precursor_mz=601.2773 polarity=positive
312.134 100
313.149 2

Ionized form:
[2M+Na]+
Theoretical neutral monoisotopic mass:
289.1426
Chemical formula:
C15H19N3O3
Precursor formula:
C30H38N6NaO6+
MS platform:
Bruker timsTOF Pro 2
CE:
stepped 20/40/60 eV
CCS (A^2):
233.9
